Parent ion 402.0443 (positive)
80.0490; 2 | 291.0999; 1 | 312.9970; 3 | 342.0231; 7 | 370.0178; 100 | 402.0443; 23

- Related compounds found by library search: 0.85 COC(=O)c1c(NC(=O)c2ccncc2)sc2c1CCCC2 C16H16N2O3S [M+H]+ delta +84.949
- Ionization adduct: [M+H]+
- State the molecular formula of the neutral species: C18H16BrN3O3
- Write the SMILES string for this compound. COC(=O)CCC1N=C(c2ccccn2)c2cc(Br)ccc2NC1=O
- Instrument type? Orbitrap ID-X
- Collision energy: 20% (normalized)
